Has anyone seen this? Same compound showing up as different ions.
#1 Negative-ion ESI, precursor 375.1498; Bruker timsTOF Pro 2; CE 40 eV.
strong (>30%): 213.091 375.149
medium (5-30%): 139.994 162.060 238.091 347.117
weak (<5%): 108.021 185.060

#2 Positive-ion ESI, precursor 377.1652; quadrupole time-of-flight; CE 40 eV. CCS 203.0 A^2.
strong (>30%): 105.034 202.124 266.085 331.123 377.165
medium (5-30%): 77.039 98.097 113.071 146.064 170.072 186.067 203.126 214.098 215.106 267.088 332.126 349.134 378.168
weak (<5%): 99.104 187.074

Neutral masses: 376.1571 from 375.1498 as [M-H]-; 376.1579 from 377.1652 as [M+H]+.
Proposed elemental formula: C18H24N4O3S
Which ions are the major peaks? from the [M-H]- precursor, 347.117 C16H19N4O3S-, 238.091 C12H16NO2S-, 162.060 C6H12NO2S-
Write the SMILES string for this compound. CCn1nccc1NC(=O)c1ccc(S(=O)(=O)N2CCCCCC2)cc1
